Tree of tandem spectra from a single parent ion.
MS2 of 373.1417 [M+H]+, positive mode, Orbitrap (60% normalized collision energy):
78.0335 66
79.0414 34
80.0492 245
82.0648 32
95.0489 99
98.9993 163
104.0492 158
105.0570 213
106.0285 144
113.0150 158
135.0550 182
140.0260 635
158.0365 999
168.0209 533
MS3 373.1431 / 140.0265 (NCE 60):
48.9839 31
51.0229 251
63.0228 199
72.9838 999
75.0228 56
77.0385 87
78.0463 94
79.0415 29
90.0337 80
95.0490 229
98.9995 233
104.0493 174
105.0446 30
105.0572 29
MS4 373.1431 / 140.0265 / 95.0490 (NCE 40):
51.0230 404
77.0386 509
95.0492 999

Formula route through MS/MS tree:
C19H22ClN4O2+, minus C12H15N3O2 gives C7H7ClN+
{"formula": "C19H21ClN4O2", "smiles": "CNc1ccc(Cl)c(C(=O)NC2CCN(C(=O)c3ccncc3)CC2)c1"}
